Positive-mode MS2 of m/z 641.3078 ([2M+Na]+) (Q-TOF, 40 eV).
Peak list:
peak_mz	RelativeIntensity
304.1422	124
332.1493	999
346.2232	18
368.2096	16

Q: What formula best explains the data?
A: C17H19N5O
Q: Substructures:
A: amide, nitrile, benzene ring
Q: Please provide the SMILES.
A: CC(C1CC1)N(CCC#N)C(=O)c1ccc(-n2ccnn2)cc1
